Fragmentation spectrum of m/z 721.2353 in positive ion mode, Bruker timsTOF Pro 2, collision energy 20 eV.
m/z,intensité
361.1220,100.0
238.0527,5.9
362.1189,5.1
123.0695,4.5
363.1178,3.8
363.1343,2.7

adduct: [2M+H]+
formula: C18H20N2O4S
fragments: 361.1220 C18H21N2O4S+; 238.0527 C11H12NO3S+
smiles: COc1ccccc1NS(=O)(=O)c1ccc2c(c1)CCCN2C(C)=O
